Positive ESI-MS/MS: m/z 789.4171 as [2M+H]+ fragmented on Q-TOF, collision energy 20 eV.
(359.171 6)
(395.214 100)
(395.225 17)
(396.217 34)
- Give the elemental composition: C19H30N4O3S
- Double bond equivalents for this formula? 7
